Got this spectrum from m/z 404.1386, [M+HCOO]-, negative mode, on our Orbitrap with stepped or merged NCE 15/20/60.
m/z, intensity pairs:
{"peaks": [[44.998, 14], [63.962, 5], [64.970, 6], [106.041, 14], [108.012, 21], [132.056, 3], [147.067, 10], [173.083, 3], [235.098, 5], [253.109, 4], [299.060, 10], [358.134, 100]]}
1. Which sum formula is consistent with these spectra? C17H21N5O2S
2. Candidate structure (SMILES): Cc1cc2c(NC(C)c3cccc(S(=O)(=O)N(C)C)c3)nccn2n1
